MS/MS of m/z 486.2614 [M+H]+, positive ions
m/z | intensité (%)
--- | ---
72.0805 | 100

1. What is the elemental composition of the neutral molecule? C27H31N7O2
2. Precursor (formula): C27H32N7O2+
3. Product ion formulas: 72.0805 C4H10N+
4. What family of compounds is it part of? Benzenoids > Benzene and substituted derivatives > Anilides
5. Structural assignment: C=CC(=O)Nc1cc(Nc2nccc(-c3c[nH]c4ccccc34)n2)c(OC)cc1N(C)CCN(C)C
6. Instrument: Orbitrap ID-X
7. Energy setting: NCE 30
